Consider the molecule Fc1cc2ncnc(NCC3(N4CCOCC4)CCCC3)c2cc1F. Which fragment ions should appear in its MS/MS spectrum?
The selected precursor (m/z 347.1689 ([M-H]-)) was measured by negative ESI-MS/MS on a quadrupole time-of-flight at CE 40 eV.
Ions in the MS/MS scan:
large [above 30% of base peak]: [193.0454 260.1017 347.1697]
medium [5-30%]: [178.0212]
small [below 5%]: [191.0289 191.0321 233.0921 317.1593]
